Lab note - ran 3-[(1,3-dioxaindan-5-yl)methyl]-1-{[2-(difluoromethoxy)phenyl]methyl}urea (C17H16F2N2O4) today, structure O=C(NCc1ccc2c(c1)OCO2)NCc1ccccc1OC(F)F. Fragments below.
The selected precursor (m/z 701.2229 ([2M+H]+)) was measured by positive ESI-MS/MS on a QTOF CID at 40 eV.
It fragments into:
(135.045, 100)
(154.067, 61)
(107.050, 39)
(134.060, 29)
